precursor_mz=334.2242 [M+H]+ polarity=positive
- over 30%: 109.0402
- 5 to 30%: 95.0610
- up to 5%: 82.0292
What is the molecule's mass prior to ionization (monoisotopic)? 333.2165. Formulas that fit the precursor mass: C17H27N5O2 (+1.3 ppm), C15H32N3O3P (-3.6 ppm), C16H32ClN3O2 (-4.1 ppm); 12 CHNOPSFCl formulas within 10 ppm. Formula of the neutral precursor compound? C17H27N5O2. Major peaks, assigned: 109.0402 C5H5N2O+, 95.0610 C5H7N2+, 82.0292 C4H4NO+. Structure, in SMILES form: CCC(CC)n1ncc(C(=O)NC(CO)Cc2cnn(C)c2)c1C. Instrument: Bruker timsTOF Pro 2. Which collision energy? 60 eV. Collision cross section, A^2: 185.0.
